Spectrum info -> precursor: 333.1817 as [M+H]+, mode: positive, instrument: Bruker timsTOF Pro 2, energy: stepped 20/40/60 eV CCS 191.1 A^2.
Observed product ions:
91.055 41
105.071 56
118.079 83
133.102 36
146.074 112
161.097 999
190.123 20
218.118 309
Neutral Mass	332.1736
Precursor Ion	C18H25N2O4+
Fragments	218.118 C13H16NO2+, 161.097 C11H13O+, 146.074 C10H10O+
Formula	C18H24N2O4
Rdbe	8
Groups	lactone; amide; benzene ring
Smiles	CC1CC(NC(=O)CNC(=O)c2ccc(C(C)(C)C)cc2)C(=O)O1
